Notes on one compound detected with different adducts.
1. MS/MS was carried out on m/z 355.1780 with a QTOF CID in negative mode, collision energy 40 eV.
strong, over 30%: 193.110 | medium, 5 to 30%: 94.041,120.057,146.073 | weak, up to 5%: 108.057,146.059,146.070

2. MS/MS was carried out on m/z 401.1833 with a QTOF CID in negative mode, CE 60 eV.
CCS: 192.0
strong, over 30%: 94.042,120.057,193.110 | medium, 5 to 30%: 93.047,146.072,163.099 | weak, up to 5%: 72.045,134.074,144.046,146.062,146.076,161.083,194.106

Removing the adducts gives 356.1853 from 355.1780 as [M-H]-; 356.1851 from 401.1833 as [M+HCOO]-.
Formula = C19H24N4O3
Fragments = from the [M+HCOO]- precursor, 193.110 C9H13N4O-, 146.072 C8H8N3-, 120.057 C6H6N3-, 94.042 C4H4N3-, 93.047 C5H5N2-
Smiles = COc1ccccc1CCC(=O)NC1CCOCC1Nc1ccncn1
Name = 3-(2-methoxyphenyl)-N-[(3S,4S)-3-[(pyrimidin-4-yl)amino]oxan-4-yl]propanamide
